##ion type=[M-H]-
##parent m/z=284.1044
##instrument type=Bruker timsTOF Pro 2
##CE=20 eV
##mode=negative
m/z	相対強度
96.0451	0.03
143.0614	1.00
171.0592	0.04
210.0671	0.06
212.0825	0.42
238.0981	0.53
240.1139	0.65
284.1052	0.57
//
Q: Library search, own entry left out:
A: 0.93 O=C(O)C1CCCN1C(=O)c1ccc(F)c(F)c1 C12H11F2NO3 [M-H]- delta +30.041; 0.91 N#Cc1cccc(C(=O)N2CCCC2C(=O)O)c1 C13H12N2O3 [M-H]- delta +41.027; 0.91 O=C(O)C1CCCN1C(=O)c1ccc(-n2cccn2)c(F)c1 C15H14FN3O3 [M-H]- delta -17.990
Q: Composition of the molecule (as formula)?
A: C15H15N3O3
Q: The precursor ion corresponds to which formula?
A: C15H14N3O3-
Q: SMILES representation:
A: O=C(O)C1CCCN1C(=O)c1ccc(-n2ccnc2)cc1
Q: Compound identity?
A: (2R)-1-[4-(1H-imidazol-1-yl)benzoyl]pyrrolidine-2-carboxylic acid
